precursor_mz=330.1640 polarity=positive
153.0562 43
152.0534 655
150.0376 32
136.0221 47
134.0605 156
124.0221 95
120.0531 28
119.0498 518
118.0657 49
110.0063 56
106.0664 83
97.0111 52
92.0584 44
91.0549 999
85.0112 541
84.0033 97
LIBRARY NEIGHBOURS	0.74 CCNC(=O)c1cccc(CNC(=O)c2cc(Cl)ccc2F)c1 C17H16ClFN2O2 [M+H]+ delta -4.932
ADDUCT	[M+H]+
CANDIDATE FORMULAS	C18H23N3OS (+1.6 ppm), C10H19N9O4 (+2.2 ppm), C17H28ClNOS (-3.9 ppm), C18H20FN3O2 (+8.4 ppm); 39 CHNOPSFCl formulas within 10 ppm
FORMULA	C18H23N3OS
SMILES	CC(NC(=O)c1cccc(CN(C)C)c1)c1csc(C2CC2)n1
INSTRUMENT	Bruker timsTOF Pro 2
COLLISION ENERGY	60 eV
CCS	184.9
